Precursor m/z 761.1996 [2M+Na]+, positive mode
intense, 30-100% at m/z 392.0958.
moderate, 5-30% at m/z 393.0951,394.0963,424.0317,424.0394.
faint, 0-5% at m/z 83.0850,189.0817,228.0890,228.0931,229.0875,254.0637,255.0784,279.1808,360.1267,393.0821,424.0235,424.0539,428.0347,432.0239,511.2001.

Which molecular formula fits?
C18H16FN5OS
Parent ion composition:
C36H32F2N10NaO2S2+
Structure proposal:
Cn1ccnc1C(NC(=O)Cc1cn2ccsc2n1)c1ccccc1F
Instrument:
Bruker timsTOF Pro 2
Which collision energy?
20/40/60 eV combined
